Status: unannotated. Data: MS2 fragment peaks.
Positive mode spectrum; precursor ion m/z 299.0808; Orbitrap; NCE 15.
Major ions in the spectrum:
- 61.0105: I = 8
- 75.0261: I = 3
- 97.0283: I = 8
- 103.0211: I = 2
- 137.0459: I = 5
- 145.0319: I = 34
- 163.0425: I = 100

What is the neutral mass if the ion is [M+H]+? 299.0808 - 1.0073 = 298.0735 Da.
5 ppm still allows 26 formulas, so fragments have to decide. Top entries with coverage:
C11H14N4O4S -0.2 ppm, 100%
C9H16F2N4OS2 +0.6 ppm, 92%
C9H8F2N8O2 -1.0 ppm, 92%
C8H15FN4O5S -4.0 ppm, 97%
C10H18O8S +4.3 ppm, 97%
m/z 137.0459 cannot arise from C10H18O8S, but from C11H14N4O4S it is readily C5H5N4O+.
C11H14N4O4S explains the most fragment signal, so it is taken as the formula (-0.2 ppm, 7 rings plus double bonds).
Diagnostic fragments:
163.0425 C6H11O3S+, loss of C5H4N4O
145.0319 C6H9O2S+, loss of C5H6N4O2
137.0459 C5H5N4O+, loss of C6H10O3S
97.0283 C5H5O2+, loss of C6H10N4O2S
61.0105 C2H5S+, loss of C9H10N4O4
Rough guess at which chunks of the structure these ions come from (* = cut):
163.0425 *C1OC(CSC)C(O)C1O
137.0459 *n1cnc2c(=O)nc[nH]c21
What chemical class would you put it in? 5-deoxy-5-thionucleosides
The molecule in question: 5'-Methylthioinosine (C11H14N4O4S), SMILES CSCC1OC(n2cnc3c(=O)nc[nH]c32)C(O)C1O.
